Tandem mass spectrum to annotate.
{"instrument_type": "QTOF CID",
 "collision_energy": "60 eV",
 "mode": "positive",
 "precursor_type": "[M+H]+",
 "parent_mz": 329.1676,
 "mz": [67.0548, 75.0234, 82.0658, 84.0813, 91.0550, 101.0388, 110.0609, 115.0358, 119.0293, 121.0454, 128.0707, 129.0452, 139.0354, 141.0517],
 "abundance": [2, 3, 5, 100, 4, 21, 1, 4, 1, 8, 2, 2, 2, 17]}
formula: C16H22F2N2O3
smiles: OCCOC1CCCN(C(=O)NC(C)c2cccc(F)c2F)C1
name: N-[1-(2,3-difluorophenyl)ethyl]-3-(2-hydroxyethoxy)piperidine-1-carboxamide
